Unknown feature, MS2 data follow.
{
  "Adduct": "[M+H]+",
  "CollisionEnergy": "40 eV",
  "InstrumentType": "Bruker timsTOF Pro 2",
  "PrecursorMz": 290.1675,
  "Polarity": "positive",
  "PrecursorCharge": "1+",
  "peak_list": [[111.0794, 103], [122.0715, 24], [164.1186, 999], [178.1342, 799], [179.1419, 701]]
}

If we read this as [M+H]+, the neutral should be 290.1675 - 1.0073 = 289.1602 Da.
Taking C16H20FN3O from the 13 candidates at 10 ppm (+4.1 ppm error, RDBE 8).
Fragment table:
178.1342 C10H16N3+, loss of C6H5FO
164.1186 C9H14N3+, loss of C7H7FO
What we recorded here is 3-[1-(4-fluorophenoxy)ethyl]-6,6-dimethyl-5H,6H,7H,8H-[1,2,4]triazolo[4,3-a]pyridine, with formula C16H20FN3O and SMILES CC(Oc1ccc(F)cc1)c1nnc2n1CC(C)(C)CC2.
